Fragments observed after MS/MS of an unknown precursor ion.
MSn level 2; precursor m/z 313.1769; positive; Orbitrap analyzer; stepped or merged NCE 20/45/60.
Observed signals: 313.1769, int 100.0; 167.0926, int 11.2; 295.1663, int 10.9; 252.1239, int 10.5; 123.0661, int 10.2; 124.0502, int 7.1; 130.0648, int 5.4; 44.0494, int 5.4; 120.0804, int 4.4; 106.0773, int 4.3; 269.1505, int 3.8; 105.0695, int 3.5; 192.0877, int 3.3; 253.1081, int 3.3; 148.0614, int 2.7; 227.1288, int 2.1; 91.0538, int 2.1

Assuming [M+H]+, what neutral mass results? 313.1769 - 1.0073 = 312.1696 Da.
Only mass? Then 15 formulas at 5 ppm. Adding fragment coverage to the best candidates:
C16H20N6O -0.8 ppm, 100%
C13H29FN2OS2 -2.9 ppm, 56%
C13H21FN6O2 -4.4 ppm, 86%
A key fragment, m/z 252.1239, matches C14H14N5+ derived from C16H20N6O and has no counterpart in C13H21FN6O2.
Fragment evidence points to C16H20N6O; deviation -0.8 ppm, 10 rings plus double bonds.
Main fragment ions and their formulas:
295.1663 C16H19N6+, loss of water (H2O)
269.1505 C14H17N6+, loss of C2H4O
252.1239 C14H14N5+, loss of C2H7NO
120.0804 C8H10N+, loss of C8H11N5O
106.0773 C8H10+, loss of C8H11N6O
105.0695 C8H9+, loss of C8H12N6O
44.0494 C2H6N+, loss of C14H15N5O
Substructures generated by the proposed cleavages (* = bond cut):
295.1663 *CCNc1nc(Nc2cc(C)cc(C)c2)nc2c1cnn2C
269.1505 *Nc1nc(Nc2cc(C)cc(C)c2)nc2c1cnn2C
252.1239 *c1nc(Nc2cc(C)cc(C)c2)nc2c1cnn2C
120.0804 *Nc1cc(C)cc(C)c1
Identification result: 2-((6-((3,5-dimethylphenyl)amino)-1-methyl-1H-pyrazolo[3,4-d]pyrimidin-4-yl)amino)ethanol (C16H20N6O) with SMILES Cc1cc(C)cc(Nc2nc(NCCO)c3cnn(C)c3n2)c1.
